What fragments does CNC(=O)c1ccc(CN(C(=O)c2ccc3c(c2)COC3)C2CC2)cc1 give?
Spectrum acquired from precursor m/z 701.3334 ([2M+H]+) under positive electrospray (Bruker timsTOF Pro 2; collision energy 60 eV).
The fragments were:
91.0547(4),119.0495(15),120.0810(4),147.0445(100),148.0762(11),174.0916(3),320.1286(2)
CCS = 257.9
